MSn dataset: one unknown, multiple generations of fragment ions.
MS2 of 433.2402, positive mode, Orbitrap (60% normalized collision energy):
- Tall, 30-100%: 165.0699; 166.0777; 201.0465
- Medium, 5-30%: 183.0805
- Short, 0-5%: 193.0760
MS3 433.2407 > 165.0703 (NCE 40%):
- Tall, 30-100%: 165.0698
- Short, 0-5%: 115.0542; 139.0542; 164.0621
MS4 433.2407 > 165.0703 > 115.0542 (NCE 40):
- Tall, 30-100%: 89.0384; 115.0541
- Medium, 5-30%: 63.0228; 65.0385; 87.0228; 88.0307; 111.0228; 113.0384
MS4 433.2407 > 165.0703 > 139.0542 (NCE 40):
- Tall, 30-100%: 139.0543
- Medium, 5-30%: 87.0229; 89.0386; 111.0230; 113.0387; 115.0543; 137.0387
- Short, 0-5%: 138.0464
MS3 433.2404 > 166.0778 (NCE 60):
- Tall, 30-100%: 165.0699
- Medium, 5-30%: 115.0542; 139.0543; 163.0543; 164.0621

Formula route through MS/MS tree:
C28H34ClN2+ -(C15H25ClN2)-> C13H9+ -(C4H2)-> C9H7+
C28H34ClN2+ -(C15H25ClN2)-> C13H9+ -(C2H2)-> C11H7+
C28H34ClN2+ -(C15H24ClN2)-> C13H10+
Determine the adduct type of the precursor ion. [M+H]+. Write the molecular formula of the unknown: C28H33ClN2. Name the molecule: Buclizine. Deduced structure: CC(C)(C)c1ccc(CN2CCN(C(c3ccccc3)c3ccc(Cl)cc3)CC2)cc1.
